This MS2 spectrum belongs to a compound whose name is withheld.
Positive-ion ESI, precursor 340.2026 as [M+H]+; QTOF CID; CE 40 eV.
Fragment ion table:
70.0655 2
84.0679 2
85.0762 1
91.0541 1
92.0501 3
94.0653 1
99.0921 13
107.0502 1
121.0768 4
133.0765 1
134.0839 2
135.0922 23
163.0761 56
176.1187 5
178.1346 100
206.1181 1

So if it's [M+H]+, the molecule itself is 340.2026 - 1.0073 = 339.1953 Da.
Exam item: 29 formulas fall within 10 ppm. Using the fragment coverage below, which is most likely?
C13H25N9S -0.1 ppm, 100%
C20H25N3O2 +1.9 ppm, 100%
C15H26ClN7 +4.4 ppm, 100%
Fragments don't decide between C20H25N3O2 and C13H25N9S here. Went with C20H25N3O2 (+1.9 ppm, RDBE 10).
Fragment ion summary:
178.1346 C10H16N3+, loss of C10H10O2
176.1187 C10H14N3+, loss of C10H12O2
163.0761 C10H11O2+, loss of C10H15N3
135.0922 C8H11N2+, loss of C12H15NO2
121.0768 C7H9N2+, loss of C13H17NO2
99.0921 C5H11N2+, loss of C15H15NO2
Substructure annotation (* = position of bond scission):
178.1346 *N1CCN(Cc2ccccn2)CC1
176.1187 *N1CCN(Cc2ccccn2)CC1
163.0761 *C(=O)c1cc(C(C)C)ccc1O
99.0921 *CN1CCN(*)CC1
The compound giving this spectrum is 4-(propan-2-yl)-2-{4-[(pyridin-2-yl)methyl]piperazine-1-carbonyl}phenol, C20H25N3O2, SMILES CC(C)c1ccc(O)c(C(=O)N2CCN(Cc3ccccn3)CC2)c1.
